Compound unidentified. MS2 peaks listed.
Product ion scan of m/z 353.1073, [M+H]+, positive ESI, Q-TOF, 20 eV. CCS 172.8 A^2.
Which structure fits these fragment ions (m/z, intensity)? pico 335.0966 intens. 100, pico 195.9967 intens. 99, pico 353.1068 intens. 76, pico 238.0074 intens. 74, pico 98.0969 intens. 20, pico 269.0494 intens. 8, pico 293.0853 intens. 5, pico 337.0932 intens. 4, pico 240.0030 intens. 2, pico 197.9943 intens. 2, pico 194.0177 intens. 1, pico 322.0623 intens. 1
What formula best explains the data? C17H18ClFN2O3. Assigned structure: Cc1onc(-c2c(F)cccc2Cl)c1C(=O)N(C)C1CCCC1O. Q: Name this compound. 3-(2-chloro-6-fluorophenyl)-N-[(1R,2R)-2-hydroxycyclopentyl]-N,5-dimethyl-1,2-oxazole-4-carboxamide.
